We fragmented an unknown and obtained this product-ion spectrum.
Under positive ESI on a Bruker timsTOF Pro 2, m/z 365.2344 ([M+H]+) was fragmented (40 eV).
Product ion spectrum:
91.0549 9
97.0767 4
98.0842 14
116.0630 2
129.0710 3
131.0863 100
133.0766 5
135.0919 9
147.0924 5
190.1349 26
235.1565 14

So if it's [M+H]+, the molecule itself is 365.2344 - 1.0073 = 364.2271 Da.
Tolerance 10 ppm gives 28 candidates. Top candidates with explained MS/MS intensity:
C19H29FN4O2 -0.9 ppm, 94%
C22H28N4O +2.2 ppm, 94%
C15H25FN10 +6.5 ppm, 91%
C19H32N4OS -7.0 ppm, 94%
Fragment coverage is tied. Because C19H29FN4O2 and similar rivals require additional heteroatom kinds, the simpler C22H28N4O is chosen (+2.2 ppm; RDBE 11).
My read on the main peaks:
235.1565 C12H19N4O+, loss of C10H10
190.1349 C11H16N3+, loss of C11H13NO
147.0924 C9H11N2+, loss of C13H18N2O
135.0919 C8H11N2+, loss of C14H18N2O
133.0766 C8H9N2+, loss of C14H20N2O
131.0863 C10H11+, loss of C12H18N4O
98.0842 C5H10N2+, loss of C17H19N2O
97.0767 C5H9N2+, loss of C17H20N2O
91.0549 C7H7+, loss of C15H22N4O; benzyl/tropylium
Result: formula C22H28N4O, SMILES O=C(CN1CCN(Cc2ccccn2)CC1)NC1CCCc2ccccc21
